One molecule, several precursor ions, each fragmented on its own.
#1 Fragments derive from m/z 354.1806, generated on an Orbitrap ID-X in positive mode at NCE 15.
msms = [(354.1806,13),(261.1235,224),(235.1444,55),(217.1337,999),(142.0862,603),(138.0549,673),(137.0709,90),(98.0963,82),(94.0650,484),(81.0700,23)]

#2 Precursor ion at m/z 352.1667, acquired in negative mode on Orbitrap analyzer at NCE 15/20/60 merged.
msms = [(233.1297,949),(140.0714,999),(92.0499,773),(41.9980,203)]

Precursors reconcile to 353.1733 from 354.1806 as [M+H]+; 353.1740 from 352.1667 as [M-H]-.
Anyone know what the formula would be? C20H23N3O3. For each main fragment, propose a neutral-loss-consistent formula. from the [M-H]- precursor, 233.1297 C13H17N2O2-; 140.0714 C7H10NO2-; 92.0499 C6H6N-; 41.9980 CNO-. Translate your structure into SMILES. O=C(Nc1ccccc1)NC1CCCC(OC(=O)Nc2ccccc2)C1.
